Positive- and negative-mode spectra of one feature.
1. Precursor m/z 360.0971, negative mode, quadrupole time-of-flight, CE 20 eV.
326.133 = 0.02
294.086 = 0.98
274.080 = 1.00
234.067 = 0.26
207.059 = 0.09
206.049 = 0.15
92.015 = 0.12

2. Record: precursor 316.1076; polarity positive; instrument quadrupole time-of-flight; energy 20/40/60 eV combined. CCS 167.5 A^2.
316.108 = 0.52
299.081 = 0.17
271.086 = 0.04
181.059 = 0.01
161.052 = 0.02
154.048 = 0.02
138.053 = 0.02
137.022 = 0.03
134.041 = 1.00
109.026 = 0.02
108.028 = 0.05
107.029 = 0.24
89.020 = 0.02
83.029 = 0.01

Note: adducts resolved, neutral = 315.0989 from 360.0971 as [M+HCOO]-, 315.1003 from 316.1076 as [M+H]+.
Determine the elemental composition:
C14H13F4N3O
Major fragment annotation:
from the [M+H]+ precursor, 299.081 C14H11F4N2O+; 271.086 C13H11F4N2+; 137.022 C5H4F3O+; 134.041 C8H5FN+; 107.029 C7H4F+
2D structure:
N#Cc1ccc(F)c(CN2CC(C(N)=O)C(C(F)(F)F)C2)c1
